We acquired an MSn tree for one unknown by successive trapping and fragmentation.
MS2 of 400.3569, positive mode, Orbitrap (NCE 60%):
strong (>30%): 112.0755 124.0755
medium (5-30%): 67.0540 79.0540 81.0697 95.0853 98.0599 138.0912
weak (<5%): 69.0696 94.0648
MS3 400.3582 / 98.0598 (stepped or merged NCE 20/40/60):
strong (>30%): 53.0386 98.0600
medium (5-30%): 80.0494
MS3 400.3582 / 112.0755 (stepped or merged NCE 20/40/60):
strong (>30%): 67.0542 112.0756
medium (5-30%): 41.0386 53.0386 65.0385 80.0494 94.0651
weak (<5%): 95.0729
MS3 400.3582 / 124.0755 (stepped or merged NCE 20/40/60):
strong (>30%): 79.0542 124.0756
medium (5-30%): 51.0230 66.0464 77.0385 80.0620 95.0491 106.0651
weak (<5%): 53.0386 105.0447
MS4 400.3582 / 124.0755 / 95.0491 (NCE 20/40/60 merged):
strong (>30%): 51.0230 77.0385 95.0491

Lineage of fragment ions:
C27H46NO+, minus C22H38 gives C5H8NO+
C27H46NO+, minus C21H36 gives C6H10NO+
C27H46NO+, minus C20H36 gives C7H10NO+, minus CH3N gives C6H7O+
Q: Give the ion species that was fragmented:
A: [M+H]+
Q: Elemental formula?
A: C27H45NO
Q: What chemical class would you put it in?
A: Lipids and lipid-like molecules / Steroids and steroid derivatives
Q: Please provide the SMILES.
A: CC(C)CCCC(C)C1CCC2C3CCC4=CC(=NO)CCC4(C)C3CCC12C
Q: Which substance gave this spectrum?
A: Olesoxime
